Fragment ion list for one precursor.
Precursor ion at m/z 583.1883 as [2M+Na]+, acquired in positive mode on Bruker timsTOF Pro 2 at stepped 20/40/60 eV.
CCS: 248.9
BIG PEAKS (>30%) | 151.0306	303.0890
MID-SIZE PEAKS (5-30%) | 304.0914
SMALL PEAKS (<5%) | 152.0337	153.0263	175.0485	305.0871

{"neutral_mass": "280.0994", "precursor_ion": "C24H32N8NaO4S2+", "fragments": "151.0306 C5H8N2NaS+", "formula": "C12H16N4O2S", "rdbe": "7", "groups": "urea; thiazole", "smiles": "CC(C)c1cc(NC(=O)N(C)Cc2nccs2)no1"}
